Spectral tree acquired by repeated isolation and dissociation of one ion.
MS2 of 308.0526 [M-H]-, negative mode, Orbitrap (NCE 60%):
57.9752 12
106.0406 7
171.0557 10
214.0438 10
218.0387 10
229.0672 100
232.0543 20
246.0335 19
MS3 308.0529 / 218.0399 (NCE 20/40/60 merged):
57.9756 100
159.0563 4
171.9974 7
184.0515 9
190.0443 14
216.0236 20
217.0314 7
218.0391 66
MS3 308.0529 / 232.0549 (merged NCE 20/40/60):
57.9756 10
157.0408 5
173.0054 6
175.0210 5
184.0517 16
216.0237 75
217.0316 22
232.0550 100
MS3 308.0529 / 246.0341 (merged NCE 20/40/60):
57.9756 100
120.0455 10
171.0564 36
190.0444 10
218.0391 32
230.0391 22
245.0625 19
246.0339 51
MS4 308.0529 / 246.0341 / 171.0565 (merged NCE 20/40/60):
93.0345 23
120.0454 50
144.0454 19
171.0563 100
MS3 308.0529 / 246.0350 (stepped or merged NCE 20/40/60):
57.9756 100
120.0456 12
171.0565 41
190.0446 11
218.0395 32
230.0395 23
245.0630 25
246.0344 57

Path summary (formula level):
C13H14N3O2S2-, minus C3H6OS gives C10H8N3OS-
C13H14N3O2S2-, minus C2H4OS gives C11H10N3OS-
C13H14N3O2S2-, minus C2H6S gives C11H8N3O2S-
C13H14N3O2S2-, minus C2H6S gives C11H8N3O2S-
Q: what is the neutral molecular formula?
C13H15N3O2S2
Annotation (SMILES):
Cc1cnc(SC)nc1Nc1ccc(S(C)(=O)=O)cc1
Which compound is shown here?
N-(4-methanesulfonylphenyl)-5-methyl-2-(methylsulfanyl)pyrimidin-4-amine
